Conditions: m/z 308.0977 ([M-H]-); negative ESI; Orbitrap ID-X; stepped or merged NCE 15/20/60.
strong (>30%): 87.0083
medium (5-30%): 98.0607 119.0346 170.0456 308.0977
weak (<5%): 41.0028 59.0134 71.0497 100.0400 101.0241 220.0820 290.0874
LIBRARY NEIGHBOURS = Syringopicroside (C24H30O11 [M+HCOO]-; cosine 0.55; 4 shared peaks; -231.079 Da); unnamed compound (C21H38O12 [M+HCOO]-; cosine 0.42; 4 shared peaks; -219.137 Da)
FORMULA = C11H19NO9
FRAGMENTS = 170.0456 C7H8NO4-, 119.0346 C4H7O4-, 98.0607 C5H8NO-, 87.0083 C3H3O3-, 59.0134 C2H3O2-
CLASS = Organooxygen compounds / Carbohydrates and carbohydrate conjugates
SMILES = CC(=O)NC1C(O)CC(O)(C(=O)O)OC1C(O)C(O)CO
NAME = N-acetylneuraminic acid
